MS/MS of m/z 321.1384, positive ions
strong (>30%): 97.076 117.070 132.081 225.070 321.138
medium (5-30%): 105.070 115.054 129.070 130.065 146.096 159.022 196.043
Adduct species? [M+H]+
Based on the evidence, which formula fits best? C15H20N4O2S
Fragment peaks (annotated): 225.070 C10H13N2O2S+, 132.081 C9H10N+, 130.065 C9H8N+, 117.070 C9H9+, 97.076 C5H9N2+
Putative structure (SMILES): Cc1nn(C)cc1S(=O)(=O)NCC1Cc2ccccc2CN1
MS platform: Orbitrap ID-X, MSn scans merged into one pseudo-MS2
Which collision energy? NCE 15/20/40/60 merged
